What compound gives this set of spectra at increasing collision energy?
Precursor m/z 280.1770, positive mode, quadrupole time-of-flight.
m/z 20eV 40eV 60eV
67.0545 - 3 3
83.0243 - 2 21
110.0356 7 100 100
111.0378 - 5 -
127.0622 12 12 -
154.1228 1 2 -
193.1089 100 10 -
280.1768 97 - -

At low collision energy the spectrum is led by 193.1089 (C9H13N4O+); at high energy, 110.0356 (C4H4N3O+) takes over.
1. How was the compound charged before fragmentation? [M+H]+
2. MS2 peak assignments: 193.1089 C9H13N4O+; 127.0622 C4H7N4O+; 110.0356 C4H4N3O+
3. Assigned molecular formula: C13H21N5O2
4. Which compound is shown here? N-[(1R,2S)-2-(3-hydroxypyrrolidin-1-yl)cyclopentyl]-2-methyl-2H-1,2,3-triazole-4-carboxamide
5. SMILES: Cn1ncc(C(=O)NC2CCCC2N2CCC(O)C2)n1
